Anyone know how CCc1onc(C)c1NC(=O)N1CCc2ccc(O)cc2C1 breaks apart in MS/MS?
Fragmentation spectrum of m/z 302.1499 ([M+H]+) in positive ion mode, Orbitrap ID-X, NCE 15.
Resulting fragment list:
176.071 (rel. 100) = C10H10NO2+; 302.150 (rel. 24) = C16H20N3O3+; 140.082 (rel. 8) = C6H10N3O+; 150.091 (rel. 6) = C9H12NO+; 122.071 (rel. 5) = C6H8N3+
170.081 (rel. 3); 224.127 (rel. 3)
